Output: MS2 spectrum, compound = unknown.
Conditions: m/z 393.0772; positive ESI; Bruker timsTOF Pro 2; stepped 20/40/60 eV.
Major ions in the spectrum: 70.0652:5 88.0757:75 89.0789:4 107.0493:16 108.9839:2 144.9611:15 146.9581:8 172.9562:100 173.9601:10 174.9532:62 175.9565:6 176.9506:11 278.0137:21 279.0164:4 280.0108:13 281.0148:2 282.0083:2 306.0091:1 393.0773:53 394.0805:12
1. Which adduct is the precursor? [M+H]+
2. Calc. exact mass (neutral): 392.0694
3. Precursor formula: C19H19Cl2N2O3+
4. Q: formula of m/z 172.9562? C7H3Cl2O+
5. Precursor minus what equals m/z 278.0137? C5H9NO2
6. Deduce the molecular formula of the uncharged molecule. C19H18Cl2N2O3
7. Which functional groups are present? amide; benzene ring; morpholine; aryl chloride
8. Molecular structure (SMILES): O=C(Nc1ccc(CC(=O)N2CCOCC2)cc1)c1cc(Cl)ccc1Cl
